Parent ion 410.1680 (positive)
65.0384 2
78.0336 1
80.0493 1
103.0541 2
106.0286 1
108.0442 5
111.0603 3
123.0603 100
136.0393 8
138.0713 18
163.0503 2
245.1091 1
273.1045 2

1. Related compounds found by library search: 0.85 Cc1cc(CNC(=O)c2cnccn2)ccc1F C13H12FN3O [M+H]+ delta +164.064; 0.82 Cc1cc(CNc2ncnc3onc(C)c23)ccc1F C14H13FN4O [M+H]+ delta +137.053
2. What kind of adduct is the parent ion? [M+H]+
3. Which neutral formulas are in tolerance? C23H21F2N3O2 (+1.3 ppm), C16H29FN3O4PS (+1.7 ppm), C21H26F2NO3P (-2.7 ppm), C17H23F4N3O4 (-4.3 ppm); 69 CHNOPSFCl formulas within 5 ppm
4. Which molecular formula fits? C23H21F2N3O2
5. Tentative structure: Cc1cc(CNC(=O)c2cncc(C(=O)NCc3ccc(F)c(C)c3)c2)ccc1F
6. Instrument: Orbitrap ID-X
7. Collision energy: NCE 60
